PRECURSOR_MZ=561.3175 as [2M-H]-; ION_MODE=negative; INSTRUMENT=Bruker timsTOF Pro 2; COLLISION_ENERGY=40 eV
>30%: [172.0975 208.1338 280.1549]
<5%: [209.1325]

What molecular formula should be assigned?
C15H23NO4
Which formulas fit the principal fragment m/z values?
280.1549 C15H22NO4-, 208.1338 C12H18NO2-, 172.0975 C8H14NO3-
Structure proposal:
O=C(O)CCN(C(=O)C1CC=CCC1)C1CCOCC1
